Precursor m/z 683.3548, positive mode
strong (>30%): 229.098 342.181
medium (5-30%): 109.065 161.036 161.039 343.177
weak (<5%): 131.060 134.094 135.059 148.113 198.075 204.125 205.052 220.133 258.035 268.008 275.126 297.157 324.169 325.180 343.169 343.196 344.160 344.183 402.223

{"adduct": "[2M+H]+", "formula": "C19H23N3O3", "precursor_ion": "C38H47N6O6+", "smiles": "O=C(c1ccc2c(c1)[nH]c(=O)n2C1CCCC1)N1CC(O)(C2CC2)C1", "instrument": "Bruker timsTOF Pro 2", "collision_energy": "60 eV", "ccs": "215.6"}
